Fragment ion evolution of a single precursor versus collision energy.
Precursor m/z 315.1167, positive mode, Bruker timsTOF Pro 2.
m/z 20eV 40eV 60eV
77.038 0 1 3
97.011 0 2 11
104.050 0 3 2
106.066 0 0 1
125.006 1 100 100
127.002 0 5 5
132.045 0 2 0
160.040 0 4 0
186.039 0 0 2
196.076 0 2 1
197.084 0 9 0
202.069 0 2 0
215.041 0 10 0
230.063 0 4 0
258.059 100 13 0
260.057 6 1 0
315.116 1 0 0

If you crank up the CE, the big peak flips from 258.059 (C14H12NO2S+) to 125.006 (C6H5OS+).
In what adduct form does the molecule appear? [M+H]+. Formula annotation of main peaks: 258.059 C14H12NO2S+; 125.006 C6H5OS+; 97.011 C5H5S+. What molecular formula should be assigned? C17H18N2O2S. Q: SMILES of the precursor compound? Cc1ccc(C(=O)NC2CC2)cc1NC(=O)c1sccc1C.
